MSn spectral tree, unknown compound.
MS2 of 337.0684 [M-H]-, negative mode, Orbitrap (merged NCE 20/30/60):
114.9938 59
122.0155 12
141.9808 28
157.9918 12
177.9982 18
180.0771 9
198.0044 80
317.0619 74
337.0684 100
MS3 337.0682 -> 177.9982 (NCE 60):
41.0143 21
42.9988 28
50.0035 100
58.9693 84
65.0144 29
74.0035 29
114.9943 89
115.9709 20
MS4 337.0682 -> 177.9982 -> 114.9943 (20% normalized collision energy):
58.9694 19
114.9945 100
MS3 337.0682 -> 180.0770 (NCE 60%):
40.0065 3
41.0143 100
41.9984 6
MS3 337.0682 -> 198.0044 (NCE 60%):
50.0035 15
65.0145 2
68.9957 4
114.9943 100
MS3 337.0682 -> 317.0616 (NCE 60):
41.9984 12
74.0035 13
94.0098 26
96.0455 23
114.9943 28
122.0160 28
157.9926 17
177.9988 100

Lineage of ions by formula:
C12H13ClF3N4O2- -(C7H10FNO2)-> C5H3ClF2N3- -(C2HF2)-> C3H2ClN3-
C12H13ClF3N4O2- -(C7H9NO2)-> C5H4ClF3N3-
C12H13ClF3N4O2- -(FH)-> C12H12ClF2N4O2-
{"formula": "C12H14ClF3N4O2", "smiles": "O=C(CC1CCCC(=O)N1)Nc1nn(CC(F)(F)F)cc1Cl"}
